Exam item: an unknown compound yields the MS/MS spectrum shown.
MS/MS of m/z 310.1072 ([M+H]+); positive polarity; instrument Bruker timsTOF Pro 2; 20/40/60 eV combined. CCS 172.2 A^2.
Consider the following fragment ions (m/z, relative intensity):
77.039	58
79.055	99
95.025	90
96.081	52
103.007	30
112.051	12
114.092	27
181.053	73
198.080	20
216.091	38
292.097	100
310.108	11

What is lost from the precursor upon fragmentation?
H2O (water) to 292.097
Which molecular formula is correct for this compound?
C13H16ClN5O2
Output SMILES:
c1c(Cl)cnn1CC1CC(O)C(NC(=O)c2cn[nH]c2)C1
